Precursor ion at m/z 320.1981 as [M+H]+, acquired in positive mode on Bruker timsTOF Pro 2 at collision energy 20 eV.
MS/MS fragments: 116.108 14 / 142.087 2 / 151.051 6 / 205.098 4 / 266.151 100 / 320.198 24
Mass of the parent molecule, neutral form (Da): 319.1896
Formula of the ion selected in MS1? C17H26N3O3+
Write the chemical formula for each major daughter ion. 266.151 C13H20N3O3+, 205.098 C11H13N2O2+, 151.051 C7H7N2O2+, 116.108 C6H14NO+
Which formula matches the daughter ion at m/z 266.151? C13H20N3O3+
Determine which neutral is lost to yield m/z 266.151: C4H6
What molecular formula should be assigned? C17H25N3O3
IHD? 7
Substructure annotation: urea; pyridine; morpholine
Assigned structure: CCC1CN(C(=O)NCc2ccnc(OCC3CC3)c2)CCO1
